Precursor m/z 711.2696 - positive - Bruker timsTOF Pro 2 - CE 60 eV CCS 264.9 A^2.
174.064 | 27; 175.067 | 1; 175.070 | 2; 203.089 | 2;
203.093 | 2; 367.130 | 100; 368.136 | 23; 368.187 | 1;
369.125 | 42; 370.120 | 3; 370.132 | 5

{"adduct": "[2M+Na]+", "neutral_mass": "344.1404", "formula": "C18H21ClN4O", "fragments": "174.064 C7H9N3NaO+", "groups": "urea; benzene ring; pyrazole; aryl chloride", "smiles": "CC(C)n1ccc(NC(=O)N2CC=C(c3cccc(Cl)c3)CC2)n1"}
